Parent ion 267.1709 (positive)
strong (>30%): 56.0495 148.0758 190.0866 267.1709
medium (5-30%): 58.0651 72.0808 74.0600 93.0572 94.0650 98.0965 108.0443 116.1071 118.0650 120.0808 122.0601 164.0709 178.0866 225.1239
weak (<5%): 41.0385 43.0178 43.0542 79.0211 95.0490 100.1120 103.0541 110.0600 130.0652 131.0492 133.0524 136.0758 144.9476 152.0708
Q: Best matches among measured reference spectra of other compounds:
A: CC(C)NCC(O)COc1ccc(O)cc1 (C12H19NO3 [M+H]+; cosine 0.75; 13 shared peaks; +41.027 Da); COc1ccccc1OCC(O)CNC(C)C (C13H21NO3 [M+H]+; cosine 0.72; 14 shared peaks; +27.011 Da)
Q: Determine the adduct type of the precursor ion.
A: [M+H]+
Q: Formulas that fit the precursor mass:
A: C14H22N2O3 (+2.2 ppm), C12H24F2N2S (+3.0 ppm), C13H27ClO3 (-4.7 ppm); 6 CHNOPSFCl formulas within 5 ppm
Q: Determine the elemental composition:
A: C14H22N2O3
Q: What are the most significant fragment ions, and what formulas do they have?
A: 190.0866 C11H12NO2+, 148.0758 C9H10NO+, 94.0650 C6H8N+, 72.0808 C4H10N+, 56.0495 C3H6N+
Q: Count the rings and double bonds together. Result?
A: 5
Q: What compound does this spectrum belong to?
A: practolol
Q: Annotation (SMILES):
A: c1cc(OCC(O)CNC(C)C)ccc1NC(C)=O
Q: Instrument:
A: Orbitrap ID-X
Q: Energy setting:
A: merged NCE 20/30/60
